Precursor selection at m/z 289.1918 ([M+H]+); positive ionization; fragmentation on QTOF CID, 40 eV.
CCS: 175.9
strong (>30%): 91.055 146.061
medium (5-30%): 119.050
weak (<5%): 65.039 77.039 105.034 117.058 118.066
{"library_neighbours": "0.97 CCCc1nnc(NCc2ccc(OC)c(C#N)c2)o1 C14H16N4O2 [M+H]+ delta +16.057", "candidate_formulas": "C10H24N8S (+0.2 ppm), C17H24N2O2 (+2.6 ppm), C16H29ClO2 (-3.8 ppm), C12H24F4N2O (+7.1 ppm); 11 CHNOPSFCl formulas within 10 ppm", "formula": "C17H24N2O2", "fragments": "146.061 C9H8NO+, 119.050 C8H7O+, 91.055 C7H7+", "rdbe": "7", "smiles": "N(Cc1ccc(OC)c(C#N)c1)CC1CCOC1C(C)C"}
